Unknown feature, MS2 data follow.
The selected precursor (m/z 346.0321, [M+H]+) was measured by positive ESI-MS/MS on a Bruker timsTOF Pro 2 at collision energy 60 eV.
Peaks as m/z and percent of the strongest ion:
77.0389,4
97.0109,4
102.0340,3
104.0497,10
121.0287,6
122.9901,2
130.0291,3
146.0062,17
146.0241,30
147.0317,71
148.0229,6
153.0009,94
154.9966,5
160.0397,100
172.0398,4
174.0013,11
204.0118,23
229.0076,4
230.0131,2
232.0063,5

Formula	C15H11N3O3S2
Smiles	Cc1cnc(NC(=O)c2csc(-c3ccc4c(c3)OCO4)n2)s1
